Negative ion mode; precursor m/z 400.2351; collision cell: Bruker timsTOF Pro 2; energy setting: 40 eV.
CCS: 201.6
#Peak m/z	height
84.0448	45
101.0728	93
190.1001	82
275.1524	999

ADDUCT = [M-H]-
CANDIDATE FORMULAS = C21H31N5O3 (-0.8 ppm), C14H37ClN7O2P (-2.8 ppm), C21H36FNO3S (+5.9 ppm); 48 CHNOPSFCl formulas within 10 ppm
FORMULA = C21H31N5O3
RDBE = 9
SMILES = C(CCC(=O)NC1CCN(C(=O)c2ccccn2)C1)NC(=O)NC1CCCCC1
